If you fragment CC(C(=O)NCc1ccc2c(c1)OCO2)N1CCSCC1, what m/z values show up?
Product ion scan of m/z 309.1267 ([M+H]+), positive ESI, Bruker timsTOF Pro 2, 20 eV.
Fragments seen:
m/z 309.1271 49, 135.0442 49, 132.0649 5, 130.0688 100
CCS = 176.9
